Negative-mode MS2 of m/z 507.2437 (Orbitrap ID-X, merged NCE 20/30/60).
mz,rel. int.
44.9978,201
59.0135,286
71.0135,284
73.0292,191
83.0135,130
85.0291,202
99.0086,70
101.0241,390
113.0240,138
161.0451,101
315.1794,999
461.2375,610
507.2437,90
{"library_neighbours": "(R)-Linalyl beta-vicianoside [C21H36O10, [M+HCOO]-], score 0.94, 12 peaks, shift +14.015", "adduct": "[M+HCOO]-", "neutral_mass": "462.2465", "formula": "C22H38O10", "class": "Lipids and lipid-like molecules / Prenol lipids", "smiles": "CC1OC(OCC2OC(OCC3CCC4CC3C4(C)C)C(O)C(O)C2O)C(O)C(O)C1O"}
